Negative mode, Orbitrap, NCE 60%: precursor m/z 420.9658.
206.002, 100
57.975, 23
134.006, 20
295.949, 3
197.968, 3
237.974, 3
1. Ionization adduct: [M-H]-
2. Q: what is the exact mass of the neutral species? 421.9733
3. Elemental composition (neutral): C16H11ClN4O2S3
4. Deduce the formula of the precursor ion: C16H10ClN4O2S3-
5. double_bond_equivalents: 13
6. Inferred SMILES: O=S1(=O)N=C(Nc2nnc(SCc3ccccc3Cl)s2)c2ccccc21
